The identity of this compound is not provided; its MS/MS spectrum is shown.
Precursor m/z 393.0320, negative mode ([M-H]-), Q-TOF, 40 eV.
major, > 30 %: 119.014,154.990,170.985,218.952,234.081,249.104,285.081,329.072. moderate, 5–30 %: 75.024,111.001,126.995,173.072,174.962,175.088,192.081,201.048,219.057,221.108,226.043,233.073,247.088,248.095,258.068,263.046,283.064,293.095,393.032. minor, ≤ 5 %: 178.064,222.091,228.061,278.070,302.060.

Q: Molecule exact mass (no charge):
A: 394.0390
Q: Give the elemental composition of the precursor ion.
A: C17H14ClN2O5S-
Q: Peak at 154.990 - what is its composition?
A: C7H4ClO2-
Q: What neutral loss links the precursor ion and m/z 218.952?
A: C10H10N2O
Q: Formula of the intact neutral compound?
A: C17H15ClN2O5S
Q: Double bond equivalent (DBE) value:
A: 11
Q: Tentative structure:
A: CN1CCc2c(NS(=O)(=O)c3ccc(C(=O)O)cc3Cl)cccc2C1=O
